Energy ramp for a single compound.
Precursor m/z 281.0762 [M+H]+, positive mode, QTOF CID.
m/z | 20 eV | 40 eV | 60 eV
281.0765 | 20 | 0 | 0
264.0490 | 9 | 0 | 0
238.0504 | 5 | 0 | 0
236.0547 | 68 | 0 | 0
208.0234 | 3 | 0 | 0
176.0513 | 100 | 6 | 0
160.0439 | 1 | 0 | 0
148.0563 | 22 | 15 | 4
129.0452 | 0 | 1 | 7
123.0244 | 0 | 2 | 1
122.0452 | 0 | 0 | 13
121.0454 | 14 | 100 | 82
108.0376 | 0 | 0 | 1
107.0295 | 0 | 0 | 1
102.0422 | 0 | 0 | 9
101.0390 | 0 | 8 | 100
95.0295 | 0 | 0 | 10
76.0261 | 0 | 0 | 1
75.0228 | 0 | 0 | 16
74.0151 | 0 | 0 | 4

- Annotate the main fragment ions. 236.0547 C12H11FNOS+; 176.0513 C10H7FNO+; 148.0563 C9H7FN+; 95.0295 C6H4F+; 75.0228 C6H3+
- Formula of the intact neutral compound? C13H13FN2O2S
- Assigned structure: CC(SCc1coc(-c2ccc(F)cc2)n1)C(N)=O
